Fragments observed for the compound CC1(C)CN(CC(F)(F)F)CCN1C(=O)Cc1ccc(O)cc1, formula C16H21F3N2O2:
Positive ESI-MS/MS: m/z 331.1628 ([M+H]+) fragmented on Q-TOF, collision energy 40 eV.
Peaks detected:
LARGE (30-100%): [107.0500; 178.0873]
MEDIUM (5-30%): [154.0850; 180.1005; 197.1268]
SMALL (0-5%): [77.0391]
CCS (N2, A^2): 175.7
